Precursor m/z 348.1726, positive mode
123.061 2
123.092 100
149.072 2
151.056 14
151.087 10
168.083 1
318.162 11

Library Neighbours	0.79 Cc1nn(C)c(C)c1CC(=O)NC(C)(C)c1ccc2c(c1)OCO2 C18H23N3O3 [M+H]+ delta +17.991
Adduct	[M+H]+
Neutral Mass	347.1645
Formula	C18H22FN3O3
Precursor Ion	C18H23FN3O3+
Groups	amide, benzene ring, pyrazole, aryl fluoride
Smiles	Cn1nc(C)c(CC(=O)NCCc2cc(F)cc3c2OCOC3)c1C
Instrument	Bruker timsTOF Pro 2
Collision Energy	40 eV
Ccs	177.9
